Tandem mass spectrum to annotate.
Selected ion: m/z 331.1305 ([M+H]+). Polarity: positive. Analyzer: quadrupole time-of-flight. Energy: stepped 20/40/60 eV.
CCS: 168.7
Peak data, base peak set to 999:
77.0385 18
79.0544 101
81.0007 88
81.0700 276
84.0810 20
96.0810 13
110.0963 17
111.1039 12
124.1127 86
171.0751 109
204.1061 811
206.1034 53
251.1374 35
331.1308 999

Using [M+H]+, the arithmetic 331.1305 - 1.0073 gives 330.1232 Da for M.
62 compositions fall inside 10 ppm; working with C12H21F3N2O3S (+2.2 ppm; RDBE 2).
So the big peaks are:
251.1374 C11H18F3N2O+, loss of CH4O2S
204.1061 C9H18NO2S+, loss of C3H4F3NO
171.0751 C5H10F3N2O+, loss of C7H12O2S
124.1127 C8H14N+, loss of C4H8F3NO3S
81.0700 C6H9+, loss of C6H13F3N2O3S
81.0007 CH5O2S+, loss of C11H17F3N2O
79.0544 C6H7+, loss of C6H15F3N2O3S
The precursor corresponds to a C12H21F3N2O3S species with structure CN(CC(=O)NCC(F)(F)F)C1CCCCC1S(C)(=O)=O.
